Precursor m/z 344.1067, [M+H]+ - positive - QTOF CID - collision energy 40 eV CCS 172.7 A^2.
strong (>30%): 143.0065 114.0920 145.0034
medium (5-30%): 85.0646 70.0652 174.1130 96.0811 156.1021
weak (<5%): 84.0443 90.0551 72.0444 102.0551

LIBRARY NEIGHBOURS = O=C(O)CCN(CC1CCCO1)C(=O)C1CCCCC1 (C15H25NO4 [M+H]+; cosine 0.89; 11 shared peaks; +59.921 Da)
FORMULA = C16H19ClFNO4
FRAGMENTS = 143.0065 C7H5ClF+; 114.0920 C6H12NO+; 85.0646 C5H9O+
RDBE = 7
SMILES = O=C(O)CCN(CC1CCCO1)C(=O)Cc1c(F)cccc1Cl
NAME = 3-[2-(2-chloro-6-fluorophenyl)-N-[(oxolan-2-yl)methyl]acetamido]propanoic acid
